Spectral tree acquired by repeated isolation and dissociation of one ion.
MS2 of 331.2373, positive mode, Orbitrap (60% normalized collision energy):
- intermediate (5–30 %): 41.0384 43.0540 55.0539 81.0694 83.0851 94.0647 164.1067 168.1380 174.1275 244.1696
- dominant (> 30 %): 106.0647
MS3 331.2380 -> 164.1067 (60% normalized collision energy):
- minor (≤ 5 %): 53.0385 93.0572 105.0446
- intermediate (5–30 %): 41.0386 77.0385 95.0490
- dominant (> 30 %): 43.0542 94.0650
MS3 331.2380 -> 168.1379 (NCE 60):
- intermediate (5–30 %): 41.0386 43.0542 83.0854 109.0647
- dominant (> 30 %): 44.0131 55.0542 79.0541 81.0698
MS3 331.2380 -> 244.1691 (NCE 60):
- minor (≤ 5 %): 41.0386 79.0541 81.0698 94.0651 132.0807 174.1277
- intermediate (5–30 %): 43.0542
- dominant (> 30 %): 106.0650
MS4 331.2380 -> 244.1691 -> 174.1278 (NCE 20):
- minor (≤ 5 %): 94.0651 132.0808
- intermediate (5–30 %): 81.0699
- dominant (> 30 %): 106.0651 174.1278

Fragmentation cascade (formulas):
C20H31N2O2+ -(C10H17NO)-> C10H14NO+
C20H31N2O2+ -(C10H13NO)-> C10H18NO+
C20H31N2O2+ -(C4H9NO)-> C16H22NO+ -(C4H6O)-> C12H16N+
1. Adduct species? [M+H]+
2. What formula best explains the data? C20H30N2O2
3. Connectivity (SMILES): CC(C)NC(=O)C1(c2ccc(NC(=O)C(C)C)cc2)CCCCC1
